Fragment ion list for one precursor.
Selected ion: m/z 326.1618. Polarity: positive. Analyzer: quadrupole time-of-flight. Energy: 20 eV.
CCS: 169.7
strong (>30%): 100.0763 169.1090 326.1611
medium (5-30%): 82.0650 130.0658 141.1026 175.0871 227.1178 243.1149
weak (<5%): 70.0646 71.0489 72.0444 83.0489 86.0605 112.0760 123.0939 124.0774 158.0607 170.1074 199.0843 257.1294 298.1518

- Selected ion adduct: [M+H]+
- What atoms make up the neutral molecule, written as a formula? C17H19N5O2
- Predicted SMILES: N#Cc1ccc(CCC(=O)N2CCC(O)(Cn3ccnn3)C2)cc1
- Which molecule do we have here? 4-(3-{3-hydroxy-3-[(1H-1,2,3-triazol-1-yl)methyl]pyrrolidin-1-yl}-3-oxopropyl)benzonitrile
